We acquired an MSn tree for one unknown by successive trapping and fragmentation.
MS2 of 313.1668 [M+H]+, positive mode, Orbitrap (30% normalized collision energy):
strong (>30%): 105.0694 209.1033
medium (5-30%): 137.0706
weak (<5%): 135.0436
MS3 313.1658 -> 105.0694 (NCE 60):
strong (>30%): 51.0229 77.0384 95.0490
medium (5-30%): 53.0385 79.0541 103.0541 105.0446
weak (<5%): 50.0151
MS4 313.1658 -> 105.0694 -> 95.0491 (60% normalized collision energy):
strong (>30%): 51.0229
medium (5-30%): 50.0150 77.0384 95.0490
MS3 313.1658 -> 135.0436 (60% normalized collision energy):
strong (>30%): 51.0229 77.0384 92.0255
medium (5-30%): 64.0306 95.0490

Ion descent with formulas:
C17H21N4O2+ -(C9H12N4O2)-> C8H9+
{"formula": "C17H20N4O2", "smiles": "CC(NC(=O)c1cc(N2CCOCC2)ncn1)c1ccccc1"}
